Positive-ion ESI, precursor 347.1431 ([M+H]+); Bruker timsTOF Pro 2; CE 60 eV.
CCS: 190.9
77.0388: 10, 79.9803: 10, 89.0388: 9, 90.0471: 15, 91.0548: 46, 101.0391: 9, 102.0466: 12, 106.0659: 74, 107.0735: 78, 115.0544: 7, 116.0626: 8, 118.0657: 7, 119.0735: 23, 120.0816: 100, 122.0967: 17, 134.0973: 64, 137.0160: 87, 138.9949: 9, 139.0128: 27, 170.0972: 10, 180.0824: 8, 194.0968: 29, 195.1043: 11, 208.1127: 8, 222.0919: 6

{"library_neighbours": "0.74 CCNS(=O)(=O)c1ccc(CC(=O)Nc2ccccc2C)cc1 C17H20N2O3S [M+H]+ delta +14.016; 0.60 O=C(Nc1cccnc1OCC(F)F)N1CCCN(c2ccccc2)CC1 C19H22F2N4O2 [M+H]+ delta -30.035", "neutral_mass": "346.1351", "candidate_formulas": "C11H28ClN4O2PS (-0.3 ppm), C18H22N2O3S (+2.1 ppm), C16H24FO5P (+3.7 ppm); 79 CHNOPSFCl formulas within 10 ppm", "formula": "C18H22N2O3S", "fragments": "120.0816 C8H10N+; 107.0735 C7H9N+; 106.0659 C7H8N+", "diagnostic_ions": "91.0548 = benzyl/tropylium; 77.0388 = phenyl", "smiles": "c1(N(C)C(=O)Cc2ccc(S(=O)(=O)NCC)cc2)ccc(C)cc1"}
